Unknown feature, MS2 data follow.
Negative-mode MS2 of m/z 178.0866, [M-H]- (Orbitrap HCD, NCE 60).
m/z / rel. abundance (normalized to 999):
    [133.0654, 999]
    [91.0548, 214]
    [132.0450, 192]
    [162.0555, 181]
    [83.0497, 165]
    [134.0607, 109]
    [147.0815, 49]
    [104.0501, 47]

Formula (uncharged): C10H13NO2. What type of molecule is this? Prenol lipids / Monoterpenoids. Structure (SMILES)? Cc1cc(O)c(C(C)C)cc1N=O.
